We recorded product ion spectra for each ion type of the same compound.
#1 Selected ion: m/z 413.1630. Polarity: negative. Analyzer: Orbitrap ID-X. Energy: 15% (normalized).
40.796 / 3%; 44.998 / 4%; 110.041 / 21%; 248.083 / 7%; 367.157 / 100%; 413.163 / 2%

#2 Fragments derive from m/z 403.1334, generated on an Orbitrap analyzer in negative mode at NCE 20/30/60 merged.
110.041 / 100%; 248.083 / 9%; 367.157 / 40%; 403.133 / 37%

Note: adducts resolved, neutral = 368.1648 from 413.1630 as [M+HCOO]-; 368.1640 from 403.1334 as [M+Cl]-.
Empirical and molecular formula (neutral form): C20H21FN4O2. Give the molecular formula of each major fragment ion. from the [M+Cl]- precursor, 367.157 C20H20FN4O2-; 110.041 C6H5FN-. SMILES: O=C(Nc1ccc(F)cc1)NC1CCN(C(=O)N2CCc3ccccc32)C1.
